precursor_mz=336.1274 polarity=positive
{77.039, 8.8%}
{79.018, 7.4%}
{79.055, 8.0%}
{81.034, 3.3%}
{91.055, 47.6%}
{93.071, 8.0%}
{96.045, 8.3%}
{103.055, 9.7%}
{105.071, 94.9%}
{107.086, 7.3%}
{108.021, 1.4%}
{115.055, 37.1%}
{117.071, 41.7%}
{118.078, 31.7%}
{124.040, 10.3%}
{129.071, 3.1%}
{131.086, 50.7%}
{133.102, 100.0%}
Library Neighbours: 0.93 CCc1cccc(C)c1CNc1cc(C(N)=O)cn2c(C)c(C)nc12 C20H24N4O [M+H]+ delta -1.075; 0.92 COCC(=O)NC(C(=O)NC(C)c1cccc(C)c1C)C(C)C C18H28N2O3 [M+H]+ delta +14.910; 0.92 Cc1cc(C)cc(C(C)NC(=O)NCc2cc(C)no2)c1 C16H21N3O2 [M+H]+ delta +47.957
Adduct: [M+H]+
Formula: C17H21NO4S
Diagnostic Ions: 91.055 = benzyl/tropylium, 77.039 = phenyl
Smiles: Cc1cc(C)cc(C(C)NC(=O)c2ccc(CS(C)(=O)=O)o2)c1
Instrument: Bruker timsTOF Pro 2
Collision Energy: 60 eV
Ccs: 182.4
